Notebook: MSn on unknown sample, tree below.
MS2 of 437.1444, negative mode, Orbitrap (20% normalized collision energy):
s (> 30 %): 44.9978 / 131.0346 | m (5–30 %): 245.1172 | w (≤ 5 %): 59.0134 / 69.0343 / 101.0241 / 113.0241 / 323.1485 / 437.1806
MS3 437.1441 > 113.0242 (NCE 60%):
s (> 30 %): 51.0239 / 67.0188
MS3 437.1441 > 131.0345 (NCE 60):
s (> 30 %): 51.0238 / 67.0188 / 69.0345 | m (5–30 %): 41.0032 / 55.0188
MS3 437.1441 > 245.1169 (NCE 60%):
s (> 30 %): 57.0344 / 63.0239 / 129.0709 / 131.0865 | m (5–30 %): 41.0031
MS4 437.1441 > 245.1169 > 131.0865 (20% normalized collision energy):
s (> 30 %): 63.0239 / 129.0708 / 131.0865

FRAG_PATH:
C21H25O10- -(C16H20O7)-> C5H5O3-
C21H25O10- -(C6H8O7)-> C15H17O3- -(C5H6O3)-> C10H11-
- What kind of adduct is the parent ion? [M+HCOO]-
- Which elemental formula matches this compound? C20H24O8
- Classify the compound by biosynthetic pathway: Terpenoids / Sesquiterpenoids
- Structure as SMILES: C=CC12COC(=O)C(=C)C1C(O)C(C(=C)C(=O)OC)C(OC(=O)C(=C)CO)C2
- Name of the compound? Vernodalol
